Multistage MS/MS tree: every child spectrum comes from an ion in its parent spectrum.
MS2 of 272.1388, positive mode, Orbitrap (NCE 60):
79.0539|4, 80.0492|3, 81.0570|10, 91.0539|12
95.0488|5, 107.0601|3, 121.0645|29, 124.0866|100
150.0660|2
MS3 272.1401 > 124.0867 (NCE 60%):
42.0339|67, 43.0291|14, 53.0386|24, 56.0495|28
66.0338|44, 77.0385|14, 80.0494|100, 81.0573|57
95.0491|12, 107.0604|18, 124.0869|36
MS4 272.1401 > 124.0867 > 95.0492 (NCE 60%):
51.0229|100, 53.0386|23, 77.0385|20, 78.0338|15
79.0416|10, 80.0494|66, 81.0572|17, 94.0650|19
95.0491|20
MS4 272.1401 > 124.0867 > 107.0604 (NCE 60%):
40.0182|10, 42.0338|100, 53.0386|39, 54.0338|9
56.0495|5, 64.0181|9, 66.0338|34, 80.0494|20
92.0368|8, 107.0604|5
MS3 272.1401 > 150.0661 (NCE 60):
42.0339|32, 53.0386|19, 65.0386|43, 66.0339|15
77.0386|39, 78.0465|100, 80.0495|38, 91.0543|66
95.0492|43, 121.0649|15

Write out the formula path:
C15H18N3O2+ -(C9H8O2)-> C6H10N3+ -(H3N)-> C6H7N2+
C15H18N3O2+ -(C8H10O)-> C7H8N3O+
Ion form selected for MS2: [M+H]+
Molecular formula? C15H17N3O2
Molecular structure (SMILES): COc1cccc(CC(=O)Nc2cc(C)c(C)nn2)c1
